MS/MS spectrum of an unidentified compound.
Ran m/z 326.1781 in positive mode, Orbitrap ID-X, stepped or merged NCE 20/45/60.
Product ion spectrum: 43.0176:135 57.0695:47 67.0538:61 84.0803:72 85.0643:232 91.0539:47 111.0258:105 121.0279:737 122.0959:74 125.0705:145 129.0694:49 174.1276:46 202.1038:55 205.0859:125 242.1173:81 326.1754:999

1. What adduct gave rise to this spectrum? [M+H]+
2. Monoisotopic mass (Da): 325.1712
3. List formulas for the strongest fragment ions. 129.0694 C10H9+; 91.0539 C7H7+; 57.0695 C4H9+; 43.0176 C2H3O+
4. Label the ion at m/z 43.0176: C2H3O+
5. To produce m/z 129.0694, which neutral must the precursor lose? C7H19NO3S
6. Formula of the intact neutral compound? C17H27NO3S
7. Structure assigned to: butyl 2-isopropyl-4-(1-pyrrolidinylsulfonyl)phenyl ether
8. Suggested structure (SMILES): CCCCOc1ccc(S(=O)(=O)N2CCCC2)cc1C(C)C
